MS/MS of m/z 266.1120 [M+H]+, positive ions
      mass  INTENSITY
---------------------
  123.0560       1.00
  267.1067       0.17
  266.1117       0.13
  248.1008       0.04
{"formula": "C10H14F3N3O2", "smiles": "Cc1cc(C(=O)NCC(C)(O)C(F)(F)F)nn1C", "name": "1,5-dimethyl-N-(3,3,3-trifluoro-2-hydroxy-2-methylpropyl)-1H-pyrazole-3-carboxamide", "instrument": "Bruker timsTOF Pro 2", "collision_energy": "20 eV", "ccs": "153.1"}
